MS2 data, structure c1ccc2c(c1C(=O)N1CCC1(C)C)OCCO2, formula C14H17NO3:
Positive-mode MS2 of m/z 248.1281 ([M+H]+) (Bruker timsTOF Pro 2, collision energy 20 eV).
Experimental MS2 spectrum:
- large (over 30%): 163.0395 [C9H7O3+]
- medium (5 to 30%): 180.0657 [C9H10NO3+] 192.0660 [C10H10NO3+] 248.1286 [C14H18NO3+]
CCS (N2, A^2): 155.2
